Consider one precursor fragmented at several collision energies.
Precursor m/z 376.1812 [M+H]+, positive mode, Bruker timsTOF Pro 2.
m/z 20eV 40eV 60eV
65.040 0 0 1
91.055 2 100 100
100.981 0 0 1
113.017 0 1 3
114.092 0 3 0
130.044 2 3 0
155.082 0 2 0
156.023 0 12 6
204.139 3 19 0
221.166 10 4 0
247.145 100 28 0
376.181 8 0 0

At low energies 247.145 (C14H19N2O2+) dominates the spectrum; 91.055 (C7H7+) does so at high energies.
1. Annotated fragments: 247.145 C14H19N2O2+; 204.139 C13H18NO+; 156.023 C5H6N3OS+; 91.055 C7H7+
2. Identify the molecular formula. C18H25N5O2S
3. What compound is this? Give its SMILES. CCc1nnc(NC(=O)NC2CN(Cc3ccccc3)CCC2CO)s1
